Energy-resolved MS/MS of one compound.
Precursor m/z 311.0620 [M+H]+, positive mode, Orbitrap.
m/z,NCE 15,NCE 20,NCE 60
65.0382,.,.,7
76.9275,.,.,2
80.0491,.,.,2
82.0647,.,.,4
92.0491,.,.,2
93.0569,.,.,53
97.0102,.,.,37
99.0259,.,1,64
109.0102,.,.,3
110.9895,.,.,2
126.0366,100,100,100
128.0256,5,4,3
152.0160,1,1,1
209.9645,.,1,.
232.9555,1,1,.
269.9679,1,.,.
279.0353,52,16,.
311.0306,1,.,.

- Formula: C14H15ClN2O2S
- Inferred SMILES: COC(CNC(=O)Nc1ccccc1Cl)c1ccsc1
